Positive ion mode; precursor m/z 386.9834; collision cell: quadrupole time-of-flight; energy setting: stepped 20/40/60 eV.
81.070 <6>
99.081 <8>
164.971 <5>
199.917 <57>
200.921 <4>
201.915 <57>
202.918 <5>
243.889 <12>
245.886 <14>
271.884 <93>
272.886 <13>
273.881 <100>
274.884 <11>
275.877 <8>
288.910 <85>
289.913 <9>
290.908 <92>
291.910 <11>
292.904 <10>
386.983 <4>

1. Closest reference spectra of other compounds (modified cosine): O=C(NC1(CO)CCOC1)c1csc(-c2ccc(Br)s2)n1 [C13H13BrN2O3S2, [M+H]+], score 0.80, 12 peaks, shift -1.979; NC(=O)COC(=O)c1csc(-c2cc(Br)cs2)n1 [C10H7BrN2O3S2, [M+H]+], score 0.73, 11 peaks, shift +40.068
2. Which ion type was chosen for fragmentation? [M+H]+
3. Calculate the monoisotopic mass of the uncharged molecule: 385.9758
4. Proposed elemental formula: C14H15BrN2O2S2
5. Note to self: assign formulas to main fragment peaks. 288.910 C8H6BrN2OS2+, 271.884 C8H3BrNOS2+, 243.889 C7H3BrNS2+
6. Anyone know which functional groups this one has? amide, thiophene, thiazole, aryl bromide
7. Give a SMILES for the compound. c1(-c2nc(C(=O)NC3(C)CCOCC3)cs2)ccc(Br)s1
